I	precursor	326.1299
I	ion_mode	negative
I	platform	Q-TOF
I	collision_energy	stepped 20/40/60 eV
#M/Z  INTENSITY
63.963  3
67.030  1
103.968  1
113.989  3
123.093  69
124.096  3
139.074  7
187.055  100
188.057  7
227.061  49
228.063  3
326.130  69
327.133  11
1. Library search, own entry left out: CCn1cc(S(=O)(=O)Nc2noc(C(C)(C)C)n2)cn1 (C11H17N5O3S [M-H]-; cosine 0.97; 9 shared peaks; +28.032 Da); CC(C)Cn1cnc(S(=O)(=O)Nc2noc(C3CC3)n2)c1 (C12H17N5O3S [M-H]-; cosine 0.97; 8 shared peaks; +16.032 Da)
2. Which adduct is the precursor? [M-H]-
3. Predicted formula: C13H21N5O3S
4. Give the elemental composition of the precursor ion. C13H20N5O3S-
5. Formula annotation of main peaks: 187.055 C7H11N2O2S-; 123.093 C7H11N2-; 63.963 O2S-
6. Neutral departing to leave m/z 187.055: C6H9N3O
7. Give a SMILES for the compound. CCC(C)n1cnc(S(=O)(=O)Nc2noc(C(C)(C)C)n2)c1
